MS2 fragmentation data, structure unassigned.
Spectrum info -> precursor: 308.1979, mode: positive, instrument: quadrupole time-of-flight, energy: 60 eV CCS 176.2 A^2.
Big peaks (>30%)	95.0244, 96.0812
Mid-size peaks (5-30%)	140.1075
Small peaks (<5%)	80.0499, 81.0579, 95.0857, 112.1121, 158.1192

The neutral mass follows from [M+H]+ as 308.1979 - 1.0073 = 307.1906 Da.
Formula: C16H25N3O3, +3.4 ppm, RDBE 6 (one of 15 candidates at 10 ppm).
Fragment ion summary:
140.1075 C8H14NO+, loss of C8H12N2O2
96.0812 C6H10N+, loss of C10H16N2O3
95.0244 C4H3N2O+, loss of C12H23NO2
Structural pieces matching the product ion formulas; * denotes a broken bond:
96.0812 *CC1CCCN(*)C1
95.0244 *C(=O)c1cnn(*)c1
Everything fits 3-[1-(1-tert-butyl-1H-pyrazole-4-carbonyl)piperidin-3-yl]propanoic acid, C16H25N3O3, SMILES c1c(C(=O)N2CCCC(CCC(=O)O)C2)cnn1C(C)(C)C.
